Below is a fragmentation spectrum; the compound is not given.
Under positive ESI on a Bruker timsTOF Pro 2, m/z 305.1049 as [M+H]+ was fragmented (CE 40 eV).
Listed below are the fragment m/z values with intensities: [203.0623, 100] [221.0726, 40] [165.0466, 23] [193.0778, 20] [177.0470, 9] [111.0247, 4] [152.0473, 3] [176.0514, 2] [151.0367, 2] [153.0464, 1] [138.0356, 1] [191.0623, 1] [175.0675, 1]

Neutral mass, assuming [M+H]+: 305.1049 - 1.0073 = 304.0976 Da.
Mass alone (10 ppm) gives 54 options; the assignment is C14H13FN4O3, error +1.5 ppm, RDBE 10.
MS2 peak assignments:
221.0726 C11H10FN2O2+, loss of C3H4N2O
203.0623 C11H8FN2O+, loss of C3H6N2O2
193.0778 C10H10FN2O+, loss of C4H4N2O2
177.0470 C9H6FN2O+, loss of C5H8N2O2
165.0466 C8H6FN2O+, loss of C6H8N2O2
Structure: Cc1noc(C2CC(O)CN2c2nc3cc(F)ccc3o2)n1 (C14H13FN4O3).
